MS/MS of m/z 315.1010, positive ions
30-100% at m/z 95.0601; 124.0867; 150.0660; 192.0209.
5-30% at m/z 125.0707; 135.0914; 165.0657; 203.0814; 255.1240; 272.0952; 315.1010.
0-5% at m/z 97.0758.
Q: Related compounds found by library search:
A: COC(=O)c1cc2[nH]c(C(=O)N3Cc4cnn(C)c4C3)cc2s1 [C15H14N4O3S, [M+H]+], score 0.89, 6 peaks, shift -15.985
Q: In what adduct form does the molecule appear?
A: [M+H]+
Q: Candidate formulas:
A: C16H15ClN4O (+0.9 ppm), C14H14N6OS (-4.0 ppm), C14H20ClN2O2P (-4.4 ppm); 30 CHNOPSFCl formulas within 5 ppm
Q: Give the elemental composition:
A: C16H15ClN4O
Q: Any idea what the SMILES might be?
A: Cc1cc(Cl)cc2cc(C(=O)N3Cc4cnn(C)c4C3)[nH]c12
Q: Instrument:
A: Orbitrap ID-X
Q: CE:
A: NCE 30%
